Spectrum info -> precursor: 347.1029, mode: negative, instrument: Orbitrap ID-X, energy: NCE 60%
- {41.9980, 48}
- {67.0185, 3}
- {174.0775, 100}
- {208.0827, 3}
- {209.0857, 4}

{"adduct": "[M+Cl]-", "formula": "C15H16N6O2", "fragments": "67.0185 C4H3O-, 41.9980 CNO-", "groups": "amide; furan; imidazole; pyrimidine", "smiles": "Cc1nccn1-c1cc(NCCNC(=O)c2ccco2)ncn1"}
